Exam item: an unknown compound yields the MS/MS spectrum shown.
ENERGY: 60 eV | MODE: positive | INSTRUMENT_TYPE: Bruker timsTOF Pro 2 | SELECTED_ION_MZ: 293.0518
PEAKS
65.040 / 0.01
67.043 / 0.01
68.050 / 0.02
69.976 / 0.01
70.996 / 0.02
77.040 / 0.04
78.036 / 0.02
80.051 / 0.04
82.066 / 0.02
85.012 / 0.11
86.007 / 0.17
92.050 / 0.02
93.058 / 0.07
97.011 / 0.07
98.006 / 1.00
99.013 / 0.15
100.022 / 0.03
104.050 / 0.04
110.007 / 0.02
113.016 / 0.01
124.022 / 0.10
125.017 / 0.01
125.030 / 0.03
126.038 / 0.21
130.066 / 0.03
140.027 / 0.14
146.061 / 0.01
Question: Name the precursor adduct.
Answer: [M+H]+
Question: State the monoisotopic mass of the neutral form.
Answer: 292.0437
Question: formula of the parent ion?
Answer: C14H14ClN2OS+
Question: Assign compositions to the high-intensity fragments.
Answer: 140.027 C7H7ClN+, 126.038 C6H8NS+, 125.030 C6H7NS+, 124.022 C6H6NS+, 104.050 C7H6N+, 98.006 C4H4NS+, 86.007 C3H4NS+, 77.040 C6H5+
Question: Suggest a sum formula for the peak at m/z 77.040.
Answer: C6H5+
Question: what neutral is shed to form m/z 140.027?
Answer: C7H7NOS
Question: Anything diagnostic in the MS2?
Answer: 77.040 = phenyl
Question: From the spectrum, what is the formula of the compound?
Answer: C14H13ClN2OS
Question: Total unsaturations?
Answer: 9
Question: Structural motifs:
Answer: amide, benzene ring, thiazole, aryl chloride
Question: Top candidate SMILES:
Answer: Cc1cccc(Cl)c1NC(=O)c1cnc(C2CC2)s1
